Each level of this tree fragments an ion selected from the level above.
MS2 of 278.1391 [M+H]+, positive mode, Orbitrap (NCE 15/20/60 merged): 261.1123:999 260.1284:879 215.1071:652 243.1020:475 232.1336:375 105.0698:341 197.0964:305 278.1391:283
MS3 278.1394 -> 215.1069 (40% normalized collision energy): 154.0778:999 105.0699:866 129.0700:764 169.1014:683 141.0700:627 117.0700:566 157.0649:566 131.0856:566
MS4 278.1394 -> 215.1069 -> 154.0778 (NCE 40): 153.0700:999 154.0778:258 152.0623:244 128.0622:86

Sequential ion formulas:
C15H20NO4+ -(CH5NO2)-> C14H15O2+
Q: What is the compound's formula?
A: C15H19NO4
Q: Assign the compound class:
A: Terpene lactones
Q: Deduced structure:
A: C(=O)(C=C(C)C(N)=O)CC12C(=O)OC3(C)CCC1CC32
Q: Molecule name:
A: Pinthunamide
